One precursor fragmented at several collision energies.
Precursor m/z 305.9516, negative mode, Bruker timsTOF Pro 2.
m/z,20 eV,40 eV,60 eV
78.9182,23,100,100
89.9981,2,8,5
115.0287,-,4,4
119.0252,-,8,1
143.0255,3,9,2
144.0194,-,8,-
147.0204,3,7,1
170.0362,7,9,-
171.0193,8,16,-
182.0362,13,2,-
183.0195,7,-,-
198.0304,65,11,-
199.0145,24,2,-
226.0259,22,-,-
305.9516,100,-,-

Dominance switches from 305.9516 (C11H5BrN3O3-) to 78.9182 (Br-) across the collision energy range.
1. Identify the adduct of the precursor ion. [M-H]-
2. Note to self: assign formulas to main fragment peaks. 226.0259 C11H4N3O3-; 198.0304 C10H4N3O2-; 182.0362 C10H4N3O-; 78.9182 Br-
3. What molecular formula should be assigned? C11H6BrN3O3
4. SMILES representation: Oc1cncc(-c2nc(-c3ccc(Br)o3)no2)c1
5. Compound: 5-[3-(5-bromofuran-2-yl)-1,2,4-oxadiazol-5-yl]pyridin-3-ol
